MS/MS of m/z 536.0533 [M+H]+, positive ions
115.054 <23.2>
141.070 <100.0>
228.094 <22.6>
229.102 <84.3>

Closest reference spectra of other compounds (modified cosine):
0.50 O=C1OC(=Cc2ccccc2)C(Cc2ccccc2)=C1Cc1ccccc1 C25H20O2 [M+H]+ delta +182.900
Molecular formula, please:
C27H22BrNO4S
Label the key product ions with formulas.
141.070 C11H9+; 115.054 C9H7+
Annotation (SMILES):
COc1ccc(Br)cc1S(=O)(=O)NC(=O)C=Cc1ccccc1Cc1ccc2ccccc2c1
Instrument:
Orbitrap ID-X
CE:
merged NCE 20/30/60
